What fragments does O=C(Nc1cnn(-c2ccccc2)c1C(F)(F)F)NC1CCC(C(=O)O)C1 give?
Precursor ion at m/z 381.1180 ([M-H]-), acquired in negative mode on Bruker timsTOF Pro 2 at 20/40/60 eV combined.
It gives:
(128.071,999) C6H10NO2-
(154.051,60) C7H8NO3-
(159.036,23)
CCS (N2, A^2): 184.0
